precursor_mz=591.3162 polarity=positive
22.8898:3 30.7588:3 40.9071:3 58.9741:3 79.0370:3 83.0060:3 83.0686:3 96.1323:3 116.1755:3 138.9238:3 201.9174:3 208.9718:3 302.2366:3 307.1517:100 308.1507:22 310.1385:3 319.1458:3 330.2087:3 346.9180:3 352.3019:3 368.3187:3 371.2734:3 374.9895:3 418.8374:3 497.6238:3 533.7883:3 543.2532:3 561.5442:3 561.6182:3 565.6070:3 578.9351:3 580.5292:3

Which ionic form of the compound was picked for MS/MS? [2M+Na]+
Molecular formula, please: C16H20N4O
Annotated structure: CN1CCCN(Cc2ccn(-c3ccccc3)n2)CC1=O
Which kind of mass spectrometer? Bruker timsTOF Pro 2
Energy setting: stepped 20/40/60 eV
Collision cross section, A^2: 222.9
